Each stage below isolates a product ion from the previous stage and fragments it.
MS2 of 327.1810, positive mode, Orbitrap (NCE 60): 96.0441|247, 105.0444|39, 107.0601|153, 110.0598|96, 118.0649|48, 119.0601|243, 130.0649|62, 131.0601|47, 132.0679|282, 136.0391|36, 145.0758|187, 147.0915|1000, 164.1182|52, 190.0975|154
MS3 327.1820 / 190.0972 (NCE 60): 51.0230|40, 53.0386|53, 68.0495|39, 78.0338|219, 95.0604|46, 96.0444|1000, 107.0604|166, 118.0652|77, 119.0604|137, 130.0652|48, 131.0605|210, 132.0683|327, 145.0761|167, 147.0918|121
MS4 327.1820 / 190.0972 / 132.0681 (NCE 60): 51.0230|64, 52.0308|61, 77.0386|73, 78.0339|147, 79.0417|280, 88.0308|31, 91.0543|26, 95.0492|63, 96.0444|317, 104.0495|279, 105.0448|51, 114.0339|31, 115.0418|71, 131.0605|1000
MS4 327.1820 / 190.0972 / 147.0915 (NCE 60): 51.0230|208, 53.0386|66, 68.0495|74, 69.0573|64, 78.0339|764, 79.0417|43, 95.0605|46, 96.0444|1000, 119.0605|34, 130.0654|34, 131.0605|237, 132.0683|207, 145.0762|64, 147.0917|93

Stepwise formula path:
C18H23N4O2+, minus C8H11NO gives C10H12N3O+, minus C2H4NO gives C8H8N2+
C18H23N4O2+, minus C8H11NO gives C10H12N3O+, minus CHNO gives C9H11N2+
{"adduct": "[M+H]+", "formula": "C18H22N4O2", "smiles": "CCOc1cccc(NC(=O)NC2CCN(c3ccccn3)C2)c1"}
